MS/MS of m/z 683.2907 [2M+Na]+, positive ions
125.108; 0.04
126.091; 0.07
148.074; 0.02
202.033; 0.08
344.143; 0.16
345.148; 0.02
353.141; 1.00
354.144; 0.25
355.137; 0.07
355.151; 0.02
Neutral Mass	330.1514
Formula	C17H22N4OS
Fragments	353.141 C17H22N4NaOS+, 126.091 C7H12NO+
Smiles	c1cc(-c2nnc(SCCCN3CCCC3=O)n2C)ccc1C
Instrument	Bruker timsTOF Pro 2
Collision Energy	20/40/60 eV combined
Ccs	256.1
